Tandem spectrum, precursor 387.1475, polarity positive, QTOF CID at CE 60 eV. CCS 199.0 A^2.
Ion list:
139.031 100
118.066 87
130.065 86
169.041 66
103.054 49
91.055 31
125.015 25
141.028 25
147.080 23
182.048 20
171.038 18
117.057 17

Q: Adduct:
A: [M+H]+
Q: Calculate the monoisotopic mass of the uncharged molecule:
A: 386.1397
Q: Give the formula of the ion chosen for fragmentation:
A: C21H24ClN2O3+
Q: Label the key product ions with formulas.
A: 139.031 C8H8Cl+, 130.065 C9H8N+, 118.066 C8H8N+
Q: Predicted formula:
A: C21H23ClN2O3
Q: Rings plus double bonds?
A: 11
Q: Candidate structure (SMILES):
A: Cc1cc(OCC(=O)N2c3ccccc3CC2C(N)=O)c(C(C)C)cc1Cl
